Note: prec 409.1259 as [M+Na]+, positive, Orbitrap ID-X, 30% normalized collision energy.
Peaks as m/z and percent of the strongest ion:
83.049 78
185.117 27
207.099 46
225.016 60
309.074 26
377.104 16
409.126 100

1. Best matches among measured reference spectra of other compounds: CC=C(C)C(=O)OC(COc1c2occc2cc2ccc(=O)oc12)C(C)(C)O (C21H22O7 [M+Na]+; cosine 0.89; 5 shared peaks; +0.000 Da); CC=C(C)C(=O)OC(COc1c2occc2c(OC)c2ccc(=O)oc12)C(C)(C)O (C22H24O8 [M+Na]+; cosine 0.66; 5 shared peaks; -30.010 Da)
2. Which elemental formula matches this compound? C21H22O7
3. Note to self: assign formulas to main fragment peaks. 309.074 C16H14NaO5+; 225.016 C11H6NaO4+; 207.099 C10H16NaO3+; 185.117 C10H17O3+; 83.049 C5H7O+
4. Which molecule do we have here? [3-hydroxy-2-methyl-4-(7-oxofuro[3,2-g]chromen-9-yl)oxybutan-2-yl] (Z)-2-methylbut-2-enoate
5. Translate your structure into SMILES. c12ccoc1c(OCC(O)C(C)(C)OC(=O)C(C)=CC)c1oc(=O)ccc1c2
